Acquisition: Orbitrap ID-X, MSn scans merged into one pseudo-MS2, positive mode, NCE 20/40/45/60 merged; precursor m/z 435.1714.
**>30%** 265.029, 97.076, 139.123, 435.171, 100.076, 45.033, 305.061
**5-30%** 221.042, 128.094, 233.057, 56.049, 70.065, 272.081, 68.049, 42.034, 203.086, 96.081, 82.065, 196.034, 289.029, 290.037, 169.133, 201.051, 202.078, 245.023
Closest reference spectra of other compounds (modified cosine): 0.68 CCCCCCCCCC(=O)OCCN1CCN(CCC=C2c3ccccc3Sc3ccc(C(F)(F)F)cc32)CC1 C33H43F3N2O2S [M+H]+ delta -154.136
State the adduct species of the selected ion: [M+H]+
Possible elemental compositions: C23H25F3N2OS (+0.4 ppm), C21H28ClN4O2P (+0.7 ppm), C19H28ClF5O3 (-1.4 ppm), C12H28ClFN8O4S (+3.3 ppm); 103 CHNOPSFCl formulas within 5 ppm
Molecular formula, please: C23H25F3N2OS
Which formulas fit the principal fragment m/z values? 305.061 C17H12F3S+; 265.029 C14H8F3S+; 221.042 C15H9S+; 139.123 C8H15N2+; 128.094 C6H12N2O+; 100.076 C5H10NO+; 97.076 C5H9N2+; 45.033 C2H5O+
Degrees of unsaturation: 11
Compound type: Organoheterocyclic compounds > Benzothiopyrans > 1-benzothiopyrans
Structure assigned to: Flupenthixol
Proposed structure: OCCN1CCN(CCC=C2c3ccccc3Sc3ccc(C(F)(F)F)cc32)CC1
